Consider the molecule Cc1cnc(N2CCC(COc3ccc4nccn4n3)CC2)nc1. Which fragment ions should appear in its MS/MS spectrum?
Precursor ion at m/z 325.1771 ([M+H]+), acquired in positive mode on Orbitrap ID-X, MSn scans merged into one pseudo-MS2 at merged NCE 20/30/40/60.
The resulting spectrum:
{[190.1338,100][C11H16N3+] [122.0712,15][C6H8N3+] [229.0644,7] [136.0868,6][C7H10N3+] [111.0553,5] [162.1026,5][C9H12N3+] [149.0710,5]}
